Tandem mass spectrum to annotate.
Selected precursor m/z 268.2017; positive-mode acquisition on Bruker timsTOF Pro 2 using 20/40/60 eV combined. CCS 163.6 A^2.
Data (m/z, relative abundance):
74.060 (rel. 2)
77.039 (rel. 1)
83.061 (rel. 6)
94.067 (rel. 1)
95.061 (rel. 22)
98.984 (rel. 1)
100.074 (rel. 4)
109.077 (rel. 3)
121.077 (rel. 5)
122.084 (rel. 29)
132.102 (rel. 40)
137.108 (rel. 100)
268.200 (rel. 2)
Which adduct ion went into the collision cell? [M+H]+. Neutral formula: C14H25N3O2. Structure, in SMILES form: COCC1CN(Cc2c[nH]nc2C(C)(C)C)CCO1.
